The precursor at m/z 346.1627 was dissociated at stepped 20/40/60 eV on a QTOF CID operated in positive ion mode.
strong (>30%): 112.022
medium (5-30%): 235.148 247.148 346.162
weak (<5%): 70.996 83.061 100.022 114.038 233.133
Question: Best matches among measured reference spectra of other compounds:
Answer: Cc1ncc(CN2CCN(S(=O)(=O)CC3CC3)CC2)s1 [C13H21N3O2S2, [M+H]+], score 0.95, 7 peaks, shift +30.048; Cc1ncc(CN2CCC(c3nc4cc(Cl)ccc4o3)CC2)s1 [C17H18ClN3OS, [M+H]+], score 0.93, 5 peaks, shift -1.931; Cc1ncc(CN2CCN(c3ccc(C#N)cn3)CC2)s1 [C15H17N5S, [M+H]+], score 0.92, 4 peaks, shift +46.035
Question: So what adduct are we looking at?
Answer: [M+H]+
Question: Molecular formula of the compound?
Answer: C15H27N3O2S2
Question: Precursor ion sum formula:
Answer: C15H28N3O2S2+
Question: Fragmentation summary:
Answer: 247.148 C11H23N2O2S+, 235.148 C10H23N2O2S+, 112.022 C5H6NS+
Question: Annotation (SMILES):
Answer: Cc1ncc(CN2CCN(S(=O)(=O)CCC(C)(C)C)CC2)s1
Question: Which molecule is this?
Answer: 1-(3,3-dimethylbutanesulfonyl)-4-[(2-methyl-1,3-thiazol-5-yl)methyl]piperazine
